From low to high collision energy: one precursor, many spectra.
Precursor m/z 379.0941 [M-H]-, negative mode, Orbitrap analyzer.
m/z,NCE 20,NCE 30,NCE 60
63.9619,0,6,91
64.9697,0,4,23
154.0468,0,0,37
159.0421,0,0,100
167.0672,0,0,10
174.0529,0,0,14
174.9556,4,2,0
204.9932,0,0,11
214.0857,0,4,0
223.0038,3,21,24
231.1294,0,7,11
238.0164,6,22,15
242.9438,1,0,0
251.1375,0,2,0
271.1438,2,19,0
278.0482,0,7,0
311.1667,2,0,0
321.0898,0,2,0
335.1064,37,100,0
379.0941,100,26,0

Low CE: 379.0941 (C15H18F3N2O4S-) most intense. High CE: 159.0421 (C8H6F3-) most intense.
Molecular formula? C15H19F3N2O4S. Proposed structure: Cc1cc(C(F)(F)F)ccc1S(=O)(=O)NC1CCN(CC(=O)O)CC1.
